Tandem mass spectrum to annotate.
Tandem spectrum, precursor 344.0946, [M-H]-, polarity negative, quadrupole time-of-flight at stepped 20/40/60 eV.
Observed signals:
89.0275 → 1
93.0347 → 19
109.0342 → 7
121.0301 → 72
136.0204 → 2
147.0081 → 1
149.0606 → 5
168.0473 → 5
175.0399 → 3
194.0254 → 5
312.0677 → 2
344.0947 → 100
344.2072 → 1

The [M-H]- assignment implies a neutral mass of 344.0946 + 1.0073 = 345.1019 Da.
Taking C18H16FNO5 from the 78 candidates at 10 ppm (+1.8 ppm error, RDBE 11).
Which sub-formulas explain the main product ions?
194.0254 C9H5FNO3-, loss of C9H10O2
168.0473 C8H7FNO2-, loss of C10H8O3
149.0606 C9H9O2-, loss of C9H6FNO3
109.0342 C6H4FN-, loss of C12H11O5
93.0347 C6H5O-, loss of C12H10FNO4
Cleaved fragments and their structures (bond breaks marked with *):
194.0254 *C(=O)Nc1ccc(F)c(C(=O)OC)c1
168.0473 *Nc1ccc(F)c(C(=O)OC)c1
149.0606 *Cc1ccc2c(c1)OCCO2
109.0342 *Nc1ccc(F)c(*)c1
The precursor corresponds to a C18H16FNO5 species with structure c1c(CC(=O)Nc2ccc(F)c(C(=O)OC)c2)ccc2c1OCCO2.
